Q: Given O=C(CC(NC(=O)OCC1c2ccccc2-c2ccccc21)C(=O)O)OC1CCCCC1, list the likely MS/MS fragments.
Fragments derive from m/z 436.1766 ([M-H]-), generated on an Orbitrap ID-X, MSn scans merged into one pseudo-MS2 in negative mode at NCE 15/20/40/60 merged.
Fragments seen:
71.0134: 121
72.0088: 28
95.0498: 55
96.9926: 999
97.0654: 107
99.0810: 60
114.0191: 333
125.0965: 25
153.0914: 28
197.0806: 445
214.1068: 226
240.0857: 83
